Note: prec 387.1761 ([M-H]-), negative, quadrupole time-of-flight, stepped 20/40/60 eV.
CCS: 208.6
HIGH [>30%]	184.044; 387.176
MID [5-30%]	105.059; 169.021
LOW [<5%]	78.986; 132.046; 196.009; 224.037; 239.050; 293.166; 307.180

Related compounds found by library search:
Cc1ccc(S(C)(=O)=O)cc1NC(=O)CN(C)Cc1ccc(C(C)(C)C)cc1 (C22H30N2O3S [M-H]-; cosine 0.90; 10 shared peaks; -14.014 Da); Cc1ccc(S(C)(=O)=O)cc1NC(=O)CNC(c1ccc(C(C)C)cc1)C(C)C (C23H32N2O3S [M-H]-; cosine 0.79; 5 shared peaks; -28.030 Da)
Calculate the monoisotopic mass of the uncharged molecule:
388.1821
Molecular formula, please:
C21H28N2O3S
Which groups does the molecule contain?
amide, sulfone, secondary amine, benzene ring
Structure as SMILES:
CS(=O)(=O)c1ccc(C)c(NC(=O)CNCc2ccc(C(C)(C)C)cc2)c1
